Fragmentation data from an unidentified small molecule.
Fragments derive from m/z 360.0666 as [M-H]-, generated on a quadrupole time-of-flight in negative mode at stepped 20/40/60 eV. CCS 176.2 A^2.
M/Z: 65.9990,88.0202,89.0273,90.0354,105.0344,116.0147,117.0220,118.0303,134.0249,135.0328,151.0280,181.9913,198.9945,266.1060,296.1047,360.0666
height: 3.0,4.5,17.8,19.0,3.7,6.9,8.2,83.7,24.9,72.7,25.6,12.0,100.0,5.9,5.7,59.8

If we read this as [M-H]-, the neutral should be 360.0666 + 1.0073 = 361.0739 Da.
Elemental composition C16H15N3O5S (+1.8 ppm, RDBE 11), picked from 115 formulas within 10 ppm.
My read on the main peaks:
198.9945 C7H5NO4S-, loss of C9H9N2O
135.0328 C7H5NO2-, loss of C9H9N2O3S
134.0249 C7H4NO2-, loss of C9H10N2O3S
118.0303 C7H4NO-, loss of C9H10N2O4S
90.0354 C6H4N-, loss of C10H10N2O5S
Fragmentation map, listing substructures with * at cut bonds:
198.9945 *S(=O)(=O)c1ccc(C)c([N+](=O)[O-])c1
135.0328 *c1ccc(C)c([N+](=O)[O-])c1
134.0249 *c1ccc(C)c([N+](=O)[O-])c1
118.0303 *c1ccc(C)c([N+](*)=O)c1
Formula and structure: C16H15N3O5S; Cc1ccc(S(=O)(=O)N2c3ccccc3CC2C(N)=O)cc1[N+](=O)[O-]
Caveat: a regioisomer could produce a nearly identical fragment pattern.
